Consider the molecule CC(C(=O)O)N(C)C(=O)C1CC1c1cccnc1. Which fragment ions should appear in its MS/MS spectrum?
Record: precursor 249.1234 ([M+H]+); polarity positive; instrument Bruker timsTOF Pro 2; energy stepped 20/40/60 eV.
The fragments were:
#	mass	I(rel)
1	91.0552	193
2	117.0581	212
3	118.0660	975
4	120.0817	62
5	146.0610	332
6	164.0714	999
7	177.1026	46
8	249.1241	209
